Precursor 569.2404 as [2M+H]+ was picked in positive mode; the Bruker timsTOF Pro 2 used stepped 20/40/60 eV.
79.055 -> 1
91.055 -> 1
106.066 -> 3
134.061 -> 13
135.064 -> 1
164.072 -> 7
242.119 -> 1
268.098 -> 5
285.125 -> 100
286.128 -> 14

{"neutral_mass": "284.1161", "formula": "C16H16N2O3", "fragments": "285.125 C16H17N2O3+, 164.072 C9H10NO2+, 134.061 C8H8NO+", "groups": "amide, imide, benzene ring", "smiles": "NC(=O)c1ccc(CN2C(=O)C3CC=CCC3C2=O)cc1", "name": "4-[(1,3-dioxo-2,3,3a,4,7,7a-hexahydro-1H-isoindol-2-yl)methyl]benzamide"}
